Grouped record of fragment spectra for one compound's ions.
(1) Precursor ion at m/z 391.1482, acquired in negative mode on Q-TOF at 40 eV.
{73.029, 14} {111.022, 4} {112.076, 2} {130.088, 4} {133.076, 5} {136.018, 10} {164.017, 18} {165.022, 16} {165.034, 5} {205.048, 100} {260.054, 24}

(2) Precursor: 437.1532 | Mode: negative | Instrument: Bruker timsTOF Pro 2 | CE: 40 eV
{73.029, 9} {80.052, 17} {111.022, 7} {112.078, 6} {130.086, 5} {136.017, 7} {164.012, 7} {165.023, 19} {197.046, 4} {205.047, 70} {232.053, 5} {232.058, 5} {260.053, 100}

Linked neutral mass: 392.1555 from 391.1482 as [M-H]-; 392.1550 from 437.1532 as [M+HCOO]-
- Chemical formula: C20H22F2N2O4
- Peak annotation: from the [M+HCOO]- precursor, 260.053 C14H8F2NO2-; 232.058 C13H8F2NO-; 205.047 C12H7F2O-; 112.078 C6H10NO-; 73.029 C3H5O2-
- Annotation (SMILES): COCC1CN(C(=O)NCc2ccc(Oc3ccccc3F)c(F)c2)CCO1
